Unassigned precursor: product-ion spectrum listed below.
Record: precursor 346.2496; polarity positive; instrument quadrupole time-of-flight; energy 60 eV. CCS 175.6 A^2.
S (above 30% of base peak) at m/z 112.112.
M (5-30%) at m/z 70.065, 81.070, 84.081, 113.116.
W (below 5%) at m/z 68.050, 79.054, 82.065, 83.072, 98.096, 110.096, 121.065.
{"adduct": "[M+H]+", "neutral_mass": "345.2416", "formula": "C20H31N3O2", "groups": "amide; methoxy; tertiary amine; benzene ring; piperidine; piperazine", "smiles": "COc1cccc(CC(=O)N2CCN(CC3CCCCN3C)CC2)c1"}
